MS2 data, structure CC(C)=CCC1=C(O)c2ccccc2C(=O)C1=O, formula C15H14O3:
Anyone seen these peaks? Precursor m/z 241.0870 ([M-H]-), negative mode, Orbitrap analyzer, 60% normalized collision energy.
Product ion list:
moz = np.array([186.031, 225.056, 213.055])
RelativeIntensity = np.array([100, 18, 14])
annotation = ["C11H6O3-", "C14H9O3-", "C13H9O3-"]
